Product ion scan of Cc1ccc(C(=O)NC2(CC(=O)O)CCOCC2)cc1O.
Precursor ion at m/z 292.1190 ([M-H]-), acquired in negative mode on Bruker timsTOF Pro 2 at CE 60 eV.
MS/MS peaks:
-----
106.0430 288
107.0503 1000
131.0376 57
132.0448 138
149.0594 34
150.0554 216
161.0472 25
174.0526 20
186.0549 33
187.0644 109
187.0813 27
-----
